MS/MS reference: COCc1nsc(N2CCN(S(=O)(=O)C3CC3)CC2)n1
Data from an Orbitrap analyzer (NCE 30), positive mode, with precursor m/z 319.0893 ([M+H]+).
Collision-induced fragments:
major: 305.0735 [C10H17N4O3S2+],182.0620 [C7H10N4S+]
moderate: 319.0891 [C11H19N4O3S2+],221.0413,71.9901 [C2H2NS+],83.0602 [C4H7N2+],287.0633 [C10H15N4O2S2+],149.0821
minor: 180.9841,162.9735,84.0680 [C4H8N2+],247.0445,189.0689 [C7H13N2O2S+],254.0833,188.0612 [C7H12N2O2S+]
